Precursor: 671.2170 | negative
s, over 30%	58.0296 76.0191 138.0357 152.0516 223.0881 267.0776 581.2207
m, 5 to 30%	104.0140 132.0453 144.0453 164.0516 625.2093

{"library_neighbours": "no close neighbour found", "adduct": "[M+HCOO]-", "formula": "C31H32F2N4O8", "fragments": "267.0776 C15H11N2O3-; 152.0516 C8H7FNO-; 58.0296 C2H4NO-", "rdbe": "17", "smiles": "CC(=O)NCC1CN(c2ccc(OCC3(O)CCN(c4cc5c(cc4F)c(=O)c(C(=O)O)cn5C4CC4)CC3)c(F)c2)C(=O)O1", "instrument": "Orbitrap ID-X, MSn scans merged into one pseudo-MS2", "collision_energy": "NCE 15/20/40/60 merged"}
